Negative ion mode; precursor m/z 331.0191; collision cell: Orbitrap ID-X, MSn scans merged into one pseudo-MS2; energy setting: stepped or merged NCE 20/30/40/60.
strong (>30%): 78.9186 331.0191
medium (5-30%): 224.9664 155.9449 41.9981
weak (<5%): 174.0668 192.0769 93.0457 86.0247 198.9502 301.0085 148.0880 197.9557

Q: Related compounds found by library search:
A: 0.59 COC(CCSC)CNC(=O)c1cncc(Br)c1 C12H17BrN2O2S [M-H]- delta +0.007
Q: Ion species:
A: [M-H]-
Q: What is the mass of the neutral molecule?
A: 332.0273
Q: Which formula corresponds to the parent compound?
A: C14H13BrN4O
Q: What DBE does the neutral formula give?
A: 10
Q: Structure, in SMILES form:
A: c1ncc(C(=O)NC2CN(c3ccccn3)C2)cc1Br
Q: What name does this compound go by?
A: 5-bromo-N-[1-(pyridin-2-yl)azetidin-3-yl]pyridine-3-carboxamide
